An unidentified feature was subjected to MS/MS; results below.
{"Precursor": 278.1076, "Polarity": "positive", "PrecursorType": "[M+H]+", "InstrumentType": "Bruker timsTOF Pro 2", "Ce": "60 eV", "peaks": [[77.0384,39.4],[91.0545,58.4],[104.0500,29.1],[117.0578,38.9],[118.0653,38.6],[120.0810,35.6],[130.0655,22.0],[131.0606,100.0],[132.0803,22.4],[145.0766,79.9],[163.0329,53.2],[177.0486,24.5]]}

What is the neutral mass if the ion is [M+H]+? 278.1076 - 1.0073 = 277.1003 Da.
Searched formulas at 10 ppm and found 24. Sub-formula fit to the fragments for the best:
C12H15N5OS +2.1 ppm, 100%
C7H10F3N9 -2.9 ppm, 86%
C17H12FN3 -4.3 ppm, 86%
C14H16ClN3O +7.7 ppm, 86%
C13H16N3O2P +8.3 ppm, 86%
Most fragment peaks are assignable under C12H15N5OS, so it is kept (+2.1 ppm, RDBE 8).
Fragment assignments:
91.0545 C7H7+, loss of C5H9N5OS
77.0384 C6H5+, loss of C6H11N5OS; phenyl
The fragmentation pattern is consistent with CC(Sc1nnnn1-c1ccc(C)cc1C)C(N)=O, formula C12H15N5OS.
